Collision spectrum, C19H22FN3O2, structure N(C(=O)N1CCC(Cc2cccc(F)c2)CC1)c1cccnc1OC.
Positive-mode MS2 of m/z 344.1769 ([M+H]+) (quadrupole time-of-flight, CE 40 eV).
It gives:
S (> 30 %): 151.0508
M (5–30 %): 136.0271 / 109.0451 / 194.1342 / 123.0559
W (≤ 5 %): 135.0608
